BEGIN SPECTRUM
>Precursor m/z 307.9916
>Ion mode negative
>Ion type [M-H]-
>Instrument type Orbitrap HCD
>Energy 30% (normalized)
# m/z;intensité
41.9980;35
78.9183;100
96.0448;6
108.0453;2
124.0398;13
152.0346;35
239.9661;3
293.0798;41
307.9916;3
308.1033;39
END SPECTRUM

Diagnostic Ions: 78.9183 = bromide; 41.9980 = cyanate
Formula: C13H12BrNO3
Groups: amide; alcohol; benzene ring; furan; aryl bromide
Smiles: O=C(NCC(O)c1ccoc1)c1ccccc1Br
